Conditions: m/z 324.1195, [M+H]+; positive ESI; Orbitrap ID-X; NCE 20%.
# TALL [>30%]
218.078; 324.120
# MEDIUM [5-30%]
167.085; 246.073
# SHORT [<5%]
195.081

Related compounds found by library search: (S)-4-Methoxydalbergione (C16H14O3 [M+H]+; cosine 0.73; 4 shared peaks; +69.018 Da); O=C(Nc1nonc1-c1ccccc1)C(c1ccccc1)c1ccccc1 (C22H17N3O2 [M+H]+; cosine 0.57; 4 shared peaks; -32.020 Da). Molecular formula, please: C20H15F2NO. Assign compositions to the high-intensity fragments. 246.073 C14H10F2NO+, 218.078 C13H10F2N+, 167.085 C13H11+. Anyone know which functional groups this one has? amide, benzene ring, aryl fluoride. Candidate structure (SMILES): O=C(Nc1c(F)cccc1F)C(c1ccccc1)c1ccccc1.
